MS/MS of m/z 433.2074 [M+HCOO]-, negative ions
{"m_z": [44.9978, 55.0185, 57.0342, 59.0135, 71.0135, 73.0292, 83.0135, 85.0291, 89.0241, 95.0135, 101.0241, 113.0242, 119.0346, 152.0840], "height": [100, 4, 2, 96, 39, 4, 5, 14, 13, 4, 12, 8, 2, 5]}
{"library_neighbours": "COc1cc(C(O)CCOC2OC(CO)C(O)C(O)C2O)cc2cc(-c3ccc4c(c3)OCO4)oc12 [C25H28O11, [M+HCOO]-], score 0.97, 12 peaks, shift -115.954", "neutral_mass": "388.2097", "formula": "C19H32O8", "fragments": "89.0241 C3H5O3-, 85.0291 C4H5O2-, 71.0135 C3H3O2-, 59.0135 C2H3O2-, 44.9978 CHO2-", "class": "Fatty acyl glycosides", "np_class": "Terpenoids > Apocarotenoids", "smiles": "CC1=CC(=O)CC(C)(C)C1(O)CCC(C)OC1OC(CO)C(O)C(O)C1O", "name": "icariside B5", "instrument": "Orbitrap ID-X", "collision_energy": "NCE 60%"}
